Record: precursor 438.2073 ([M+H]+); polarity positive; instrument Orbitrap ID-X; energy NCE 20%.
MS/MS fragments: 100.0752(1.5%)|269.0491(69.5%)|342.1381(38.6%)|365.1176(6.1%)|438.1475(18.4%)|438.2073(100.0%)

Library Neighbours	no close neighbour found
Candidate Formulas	C22H27N7OS (+0.6 ppm), C21H38Cl2NO2P (-3.9 ppm), C19H33F2N3O2S2 (+4.1 ppm), C20H33ClFNO6 (+4.5 ppm), C16H29F2N7O3S (-4.7 ppm); 67 CHNOPSFCl formulas within 5 ppm
Formula	C22H27N7OS
Smiles	CCN(CC)C(=O)CSc1nc2ccccc2c2nc(CCn3nc(C)cc3C)nn12
